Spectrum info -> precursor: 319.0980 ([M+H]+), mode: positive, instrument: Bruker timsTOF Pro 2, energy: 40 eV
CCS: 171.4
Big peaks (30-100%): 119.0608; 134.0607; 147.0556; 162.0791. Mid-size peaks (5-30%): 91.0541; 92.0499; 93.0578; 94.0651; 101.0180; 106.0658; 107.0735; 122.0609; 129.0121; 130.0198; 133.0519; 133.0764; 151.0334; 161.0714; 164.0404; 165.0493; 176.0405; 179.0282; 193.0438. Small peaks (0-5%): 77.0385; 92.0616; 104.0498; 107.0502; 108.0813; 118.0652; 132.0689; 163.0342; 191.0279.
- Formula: C13H14N6O2S
- Suggested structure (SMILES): COc1ccc(C)cc1-n1nnnc1SCc1nnc(C)o1
